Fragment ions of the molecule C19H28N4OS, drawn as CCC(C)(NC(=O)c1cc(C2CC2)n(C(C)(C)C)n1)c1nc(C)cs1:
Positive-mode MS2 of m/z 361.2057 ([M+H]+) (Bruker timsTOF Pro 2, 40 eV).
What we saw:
(112.022,5) (135.056,16) [C7H7N2O+] (139.046,6) [C7H9NS+] (152.083,5) [C7H10N3O+] (154.069,100) [C8H12NS+]
CCS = 192.1
